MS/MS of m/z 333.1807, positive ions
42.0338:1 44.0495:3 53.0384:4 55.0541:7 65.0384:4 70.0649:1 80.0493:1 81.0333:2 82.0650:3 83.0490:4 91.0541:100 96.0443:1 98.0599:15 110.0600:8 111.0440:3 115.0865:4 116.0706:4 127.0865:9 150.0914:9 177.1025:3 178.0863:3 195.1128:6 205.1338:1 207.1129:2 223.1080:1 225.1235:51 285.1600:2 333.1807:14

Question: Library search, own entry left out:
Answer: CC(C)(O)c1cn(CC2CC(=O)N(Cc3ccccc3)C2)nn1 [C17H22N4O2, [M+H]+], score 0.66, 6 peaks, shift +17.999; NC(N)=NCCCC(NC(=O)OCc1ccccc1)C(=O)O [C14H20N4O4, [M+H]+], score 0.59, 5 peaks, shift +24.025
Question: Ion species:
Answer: [M+H]+
Question: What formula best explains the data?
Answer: C18H24N2O4
Question: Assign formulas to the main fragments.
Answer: 225.1235 C11H17N2O3+; 150.0914 C9H12NO+; 127.0865 C6H11N2O+; 98.0599 C5H8NO+; 91.0541 C7H7+
Question: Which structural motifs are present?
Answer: amide; benzene ring
Question: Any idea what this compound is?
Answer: 2-{1-[4-(benzyloxy)oxane-4-carbonyl]azetidin-3-yl}acetamide
Question: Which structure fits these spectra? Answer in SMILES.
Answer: C1(OCc2ccccc2)(C(=O)N2CC(CC(N)=O)C2)CCOCC1
Question: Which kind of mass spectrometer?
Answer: Orbitrap ID-X
Question: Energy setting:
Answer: NCE 20/30/60 merged
